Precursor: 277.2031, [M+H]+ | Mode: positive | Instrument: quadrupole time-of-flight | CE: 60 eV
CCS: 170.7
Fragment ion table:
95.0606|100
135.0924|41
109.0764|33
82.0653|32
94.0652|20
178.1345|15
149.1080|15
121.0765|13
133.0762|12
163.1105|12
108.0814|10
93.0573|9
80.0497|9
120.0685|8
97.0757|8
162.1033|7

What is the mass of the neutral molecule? 276.1950. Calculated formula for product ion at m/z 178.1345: C10H16N3+. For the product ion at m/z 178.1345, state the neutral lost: C5H9NO. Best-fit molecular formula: C15H24N4O. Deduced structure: Cc1cc(C2CCCN(CC(=O)NCC3CC3)C2)n[nH]1.
